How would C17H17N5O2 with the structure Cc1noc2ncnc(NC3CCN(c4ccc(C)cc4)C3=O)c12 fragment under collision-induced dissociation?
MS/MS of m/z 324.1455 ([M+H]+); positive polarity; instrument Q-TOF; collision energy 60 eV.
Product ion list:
[120.0811,100%] = C8H10N+
[91.0546,67%] = C7H7+
[118.0646,25%] = C8H8N+
[130.0648,22%] = C9H8N+
[117.0585,14%] = C8H7N+
[92.0621,13%] = C7H8+
[131.0732,13%] = C9H9N+
[77.0388,9%] = C6H5+
[146.0961,8%] = C10H12N+
[148.0506,8%] = C7H6N3O+
[107.0249,7%]
[144.0822,7%] = C10H10N+
[107.0598,6%]
[93.0712,5%] = C7H9+
[103.0547,5%] = C8H7+
[162.0674,4%] = C8H8N3O+
